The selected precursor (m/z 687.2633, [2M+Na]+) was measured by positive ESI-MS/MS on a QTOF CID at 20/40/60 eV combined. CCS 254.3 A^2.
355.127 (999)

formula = C17H20N2O5
fragments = 355.127 C17H20N2NaO5+
